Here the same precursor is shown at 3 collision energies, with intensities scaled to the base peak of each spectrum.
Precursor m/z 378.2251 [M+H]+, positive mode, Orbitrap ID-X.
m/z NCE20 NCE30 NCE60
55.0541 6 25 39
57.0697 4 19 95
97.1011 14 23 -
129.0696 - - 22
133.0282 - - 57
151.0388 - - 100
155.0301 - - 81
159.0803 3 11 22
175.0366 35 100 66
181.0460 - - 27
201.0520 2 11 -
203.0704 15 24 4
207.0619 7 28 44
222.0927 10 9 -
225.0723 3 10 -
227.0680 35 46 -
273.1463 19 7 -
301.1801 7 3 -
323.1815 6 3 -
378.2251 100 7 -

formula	C19H30F3NO3
name	Amiselimod
smiles	CCCCCCCOc1ccc(CCC(N)(CO)CO)cc1C(F)(F)F
